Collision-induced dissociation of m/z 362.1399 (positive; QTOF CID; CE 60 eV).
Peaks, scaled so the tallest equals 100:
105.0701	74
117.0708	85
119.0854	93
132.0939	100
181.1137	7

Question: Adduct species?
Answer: [M+Na]+
Question: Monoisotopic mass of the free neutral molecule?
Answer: 339.1504
Question: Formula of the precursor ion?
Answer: C17H25NNaO4S+
Question: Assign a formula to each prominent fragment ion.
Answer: 132.0939 C10H12+, 119.0854 C9H11+, 117.0708 C9H9+, 105.0701 C8H9+
Question: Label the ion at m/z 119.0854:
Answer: C9H11+
Question: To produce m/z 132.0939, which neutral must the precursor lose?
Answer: C7H13NNaO4S
Question: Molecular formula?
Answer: C17H25NO4S
Question: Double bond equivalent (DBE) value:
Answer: 6
Question: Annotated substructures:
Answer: ester, tertiary amine, benzene ring
Question: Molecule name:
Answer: (4-tert-butylphenyl)methyl 2-(1,1-dioxo-1lambda6-thiomorpholin-4-yl)acetate
Question: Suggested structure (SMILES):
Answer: CC(C)(C)c1ccc(COC(=O)CN2CCS(=O)(=O)CC2)cc1
